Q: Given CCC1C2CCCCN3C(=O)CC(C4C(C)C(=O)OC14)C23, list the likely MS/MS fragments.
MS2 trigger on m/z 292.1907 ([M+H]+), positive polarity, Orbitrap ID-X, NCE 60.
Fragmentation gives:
55.0540	15	C4H7+
67.0539	16	C5H7+
70.0647	45	C4H8N+
81.0695	17	C6H9+
84.0804	19	C5H10N+
91.0538	19	C7H7+
93.0694	24	C7H9+
105.0695	29	C8H9+
107.0851	25	C8H11+
117.0695	16	C9H9+
119.0851	36	C9H11+
131.0852	25	C10H11+
133.1008	24	C10H13+
145.1009	24	C11H13+
159.1163	21	C12H15+
292.1912	100	C17H26NO3+
